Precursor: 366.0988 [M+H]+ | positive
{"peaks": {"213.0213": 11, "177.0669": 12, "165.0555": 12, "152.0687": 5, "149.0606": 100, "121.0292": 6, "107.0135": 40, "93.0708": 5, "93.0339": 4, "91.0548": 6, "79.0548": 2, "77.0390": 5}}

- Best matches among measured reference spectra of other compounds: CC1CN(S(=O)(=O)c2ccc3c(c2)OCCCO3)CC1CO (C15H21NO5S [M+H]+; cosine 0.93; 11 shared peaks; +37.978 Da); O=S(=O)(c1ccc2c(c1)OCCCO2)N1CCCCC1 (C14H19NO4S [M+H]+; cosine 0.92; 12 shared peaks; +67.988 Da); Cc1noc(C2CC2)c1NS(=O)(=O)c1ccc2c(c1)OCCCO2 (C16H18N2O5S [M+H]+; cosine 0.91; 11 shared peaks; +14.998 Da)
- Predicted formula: C15H18F3NO4S
- Top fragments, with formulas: 213.0213 C9H9O4S+, 152.0687 C6H9F3N+, 93.0339 C6H5O+, 91.0548 C7H7+, 77.0390 C6H5+
- Can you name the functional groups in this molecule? sulfonamide, benzene ring, piperidine, trifluoromethyl
- Best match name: 1-(3,4-dihydro-2H-1,5-benzodioxepine-7-sulfonyl)-3-(trifluoromethyl)piperidine
- SMILES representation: C1CC(C(F)(F)F)CN(S(=O)(=O)c2ccc3c(c2)OCCCO3)C1
- Which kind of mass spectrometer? Bruker timsTOF Pro 2
- CE: 40 eV
- CCS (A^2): 172.7
